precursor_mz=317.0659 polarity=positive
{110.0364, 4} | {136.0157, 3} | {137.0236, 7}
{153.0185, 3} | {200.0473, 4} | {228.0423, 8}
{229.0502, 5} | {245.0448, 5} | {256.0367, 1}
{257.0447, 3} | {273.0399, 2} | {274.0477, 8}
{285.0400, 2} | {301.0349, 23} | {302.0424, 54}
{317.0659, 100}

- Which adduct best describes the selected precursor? [M+H]+
- Formulas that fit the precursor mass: C16H12O7 (+1.0 ppm), C9H18ClN2O6P (-1.5 ppm), C8H18FN4O2PS2 (-2.1 ppm), C9H18ClFN4OS2 (-2.6 ppm); 39 CHNOPSFCl formulas within 5 ppm
- Predicted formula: C16H12O7
- Any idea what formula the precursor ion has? C16H13O7+
- Write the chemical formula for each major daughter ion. 302.0424 C15H10O7+, 301.0349 C15H9O7+, 274.0477 C14H10O6+, 110.0364 C6H6O2+
- Do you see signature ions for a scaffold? 153.0185 = flavonoid A-ring RDA ion (1,3A+)
- Elucidated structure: c1(-c2oc3cc(O)cc(O)c3c(=O)c2OC)ccc(O)c(O)c1
- What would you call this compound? 3-O-Methylquercetin
- Usual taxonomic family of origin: Asteraceae
- MS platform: Orbitrap ID-X
- Energy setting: stepped or merged NCE 20/45/60
